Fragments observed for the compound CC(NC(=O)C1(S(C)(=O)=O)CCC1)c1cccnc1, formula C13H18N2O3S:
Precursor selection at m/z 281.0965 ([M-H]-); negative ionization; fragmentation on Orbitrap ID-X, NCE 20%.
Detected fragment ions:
78.9854, 0.159 CH3O2S- | 133.0322, 1.000 C5H9O2S- | 147.0558, 0.056 C8H7N2O- | 281.0958, 0.198 C13H17N2O3S-
